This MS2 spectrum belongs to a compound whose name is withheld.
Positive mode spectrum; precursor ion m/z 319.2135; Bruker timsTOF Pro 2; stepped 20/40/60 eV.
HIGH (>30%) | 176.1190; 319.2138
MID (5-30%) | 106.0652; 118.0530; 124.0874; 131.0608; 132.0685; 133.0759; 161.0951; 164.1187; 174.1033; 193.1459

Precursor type [M+H]+; M(neutral) = 319.2135 - 1.0073 = 318.2062 Da.
10 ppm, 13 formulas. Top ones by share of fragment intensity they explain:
C10H26N10S -0.1 ppm, 19%
C17H26N4O2 +2.0 ppm, 100%
C10H23FN10O +6.9 ppm, 36%
C12H24F2N8 -9.4 ppm, 36%
Selected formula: C17H26N4O2 (error +2.0 ppm, RDBE 7).
Proposed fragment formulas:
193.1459 C10H17N4+, loss of C7H10O2
176.1190 C10H14N3+, loss of C7H13NO2
164.1187 C9H14N3+, loss of C8H13NO2
161.0951 C11H13O+, loss of C6H14N4O
133.0759 C8H9N2+, loss of C9H18N2O2
132.0685 C8H8N2+, loss of C9H19N2O2
131.0608 C8H7N2+, loss of C9H20N2O2
Possible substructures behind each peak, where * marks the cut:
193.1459 *N1CCCC1c1ccc(N(C)C)nn1
176.1190 *CCCC(*)c1ccc(N(C)C)nn1
164.1187 *CCC(*)c1ccc(N(C)C)nn1
Identified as 4-{2-[6-(dimethylamino)pyridazin-3-yl]pyrrolidine-1-carbonyl}cyclohexan-1-ol (C17H26N4O2); SMILES: CN(C)c1ccc(C2CCCN2C(=O)C2CCC(O)CC2)nn1
